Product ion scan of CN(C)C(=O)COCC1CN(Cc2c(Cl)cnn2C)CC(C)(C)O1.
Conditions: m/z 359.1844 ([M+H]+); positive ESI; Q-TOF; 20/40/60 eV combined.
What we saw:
strong (>30%): 359.1851 [C16H28ClN4O3+] 129.0220 [C5H6ClN2+]
medium (5-30%): 230.1628 146.0819 [C6H12NO3+] 126.0919 [C7H12NO+] 104.0710 [C4H10NO2+] 84.0811 [C5H10N+]
